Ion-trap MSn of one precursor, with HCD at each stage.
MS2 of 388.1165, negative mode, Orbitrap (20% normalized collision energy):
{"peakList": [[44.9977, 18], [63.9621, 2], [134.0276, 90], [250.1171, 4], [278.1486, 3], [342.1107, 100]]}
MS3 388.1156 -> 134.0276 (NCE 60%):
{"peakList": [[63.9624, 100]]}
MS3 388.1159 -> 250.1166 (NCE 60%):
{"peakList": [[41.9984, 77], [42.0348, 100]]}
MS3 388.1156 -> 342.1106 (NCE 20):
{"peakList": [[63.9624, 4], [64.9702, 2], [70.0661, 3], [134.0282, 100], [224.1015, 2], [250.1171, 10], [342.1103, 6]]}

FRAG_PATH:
C13H21F3N3O5S- -(C9H13F3N2O3)-> C4H8NO2S-
C13H21F3N3O5S- -(CH2O2)-> C12H19F3N3O3S-
Adduct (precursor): [M+HCOO]-. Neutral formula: C12H20F3N3O3S. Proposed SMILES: C(N1CCC(CNC(=O)N2CCS(=O)(=O)CC2)C1)C(F)(F)F.
